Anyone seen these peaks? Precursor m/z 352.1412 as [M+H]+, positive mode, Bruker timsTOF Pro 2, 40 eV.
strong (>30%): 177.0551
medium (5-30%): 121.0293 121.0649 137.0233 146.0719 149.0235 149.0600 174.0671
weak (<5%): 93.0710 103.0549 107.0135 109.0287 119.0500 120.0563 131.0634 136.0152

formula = C18H17N5O3
groups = amide; benzene ring
smiles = c1(NC(=O)c2ccc3c(c2)OCCCO3)cccc(-n2cnnn2)c1C
name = N-[2-methyl-3-(1H-1,2,3,4-tetrazol-1-yl)phenyl]-3,4-dihydro-2H-1,5-benzodioxepine-7-carboxamide
